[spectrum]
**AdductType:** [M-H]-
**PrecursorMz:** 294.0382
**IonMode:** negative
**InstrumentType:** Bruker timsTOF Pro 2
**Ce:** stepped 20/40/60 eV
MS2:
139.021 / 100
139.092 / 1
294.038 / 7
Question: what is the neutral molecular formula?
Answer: C12H13N3O2S2
Question: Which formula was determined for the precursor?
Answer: C12H12N3O2S2-
Question: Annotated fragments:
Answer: 139.021 C7H7OS-
Question: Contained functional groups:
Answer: ester; methoxy; thioether; thiophene
Question: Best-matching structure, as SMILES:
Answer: COC(=O)c1ccc(CSc2nnc(C3CC3)[nH]2)s1
